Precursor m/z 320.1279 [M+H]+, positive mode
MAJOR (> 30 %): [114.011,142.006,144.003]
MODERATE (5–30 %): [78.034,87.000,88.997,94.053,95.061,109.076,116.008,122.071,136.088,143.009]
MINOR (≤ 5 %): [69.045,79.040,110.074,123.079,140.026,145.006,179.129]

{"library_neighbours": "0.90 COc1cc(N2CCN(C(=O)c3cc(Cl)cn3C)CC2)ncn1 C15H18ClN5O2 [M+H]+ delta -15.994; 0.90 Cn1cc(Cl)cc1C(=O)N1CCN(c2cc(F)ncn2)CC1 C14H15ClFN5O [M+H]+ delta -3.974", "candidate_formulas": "C15H18ClN5O (+2.0 ppm), C10H23FNO7P (+3.2 ppm), C17H18FNO4 (-4.3 ppm), C10H18FN7O2S (-6.4 ppm); 49 CHNOPSFCl formulas within 10 ppm", "formula": "C15H18ClN5O", "fragments": "142.006 C6H5ClNO+; 136.088 C7H10N3+; 122.071 C6H8N3+; 114.011 C5H5ClN+; 109.076 C6H9N2+; 95.061 C5H7N2+; 94.053 C5H6N2+; 78.034 C5H4N+", "groups": "amide, piperazine, pyrimidine, aryl chloride", "smiles": "Cc1nccc(N2CCN(C(=O)c3cc(Cl)cn3C)CC2)n1", "instrument": "Bruker timsTOF Pro 2", "collision_energy": "60 eV", "ccs": "181.8"}
